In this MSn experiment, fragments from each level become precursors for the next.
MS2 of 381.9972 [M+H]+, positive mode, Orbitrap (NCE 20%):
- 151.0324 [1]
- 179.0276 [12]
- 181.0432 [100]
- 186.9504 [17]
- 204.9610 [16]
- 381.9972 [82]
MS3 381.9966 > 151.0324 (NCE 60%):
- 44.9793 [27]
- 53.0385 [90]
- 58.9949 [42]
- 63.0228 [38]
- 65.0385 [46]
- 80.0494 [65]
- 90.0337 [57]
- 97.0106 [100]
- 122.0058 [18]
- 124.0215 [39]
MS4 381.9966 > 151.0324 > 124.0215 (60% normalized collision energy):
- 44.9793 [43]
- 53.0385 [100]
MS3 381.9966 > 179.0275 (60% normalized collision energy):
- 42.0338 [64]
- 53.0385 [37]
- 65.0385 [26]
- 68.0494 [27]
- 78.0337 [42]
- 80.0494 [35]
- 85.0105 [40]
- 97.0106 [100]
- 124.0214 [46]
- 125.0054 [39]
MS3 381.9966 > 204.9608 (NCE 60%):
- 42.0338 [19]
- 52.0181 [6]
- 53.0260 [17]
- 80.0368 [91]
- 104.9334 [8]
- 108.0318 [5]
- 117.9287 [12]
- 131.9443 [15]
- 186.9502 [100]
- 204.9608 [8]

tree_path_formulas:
C13H13BrN5O2S+ -(C6H6BrN3O2)-> C7H7N2S+ -(CHN)-> C6H6NS+
C13H13BrN5O2S+ -(C5H6BrN3O)-> C8H7N2OS+
FORMULA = C13H12BrN5O2S
SMILES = Cc1cc2c(=O)n(NC(=O)c3nn(C)cc3Br)c(C)nc2s1
